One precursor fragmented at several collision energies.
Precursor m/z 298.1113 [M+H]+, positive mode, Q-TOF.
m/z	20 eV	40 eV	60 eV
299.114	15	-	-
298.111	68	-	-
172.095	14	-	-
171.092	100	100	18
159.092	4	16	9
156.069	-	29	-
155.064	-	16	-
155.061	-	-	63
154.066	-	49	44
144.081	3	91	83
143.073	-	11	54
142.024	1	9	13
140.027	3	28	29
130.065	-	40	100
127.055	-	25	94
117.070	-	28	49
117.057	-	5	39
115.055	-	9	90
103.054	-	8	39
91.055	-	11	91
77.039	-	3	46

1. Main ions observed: 171.092 C11H11N2+, 159.092 C10H11N2+, 156.069 C10H8N2+, 155.061 C10H7N2+, 154.066 C11H8N+, 140.027 C7H7ClN+, 91.055 C7H7+, 77.039 C6H5+
2. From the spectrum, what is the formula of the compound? C17H16ClN3
3. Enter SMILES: Cc1cccc(-c2[nH]ncc2CNc2ccc(Cl)cc2)c1
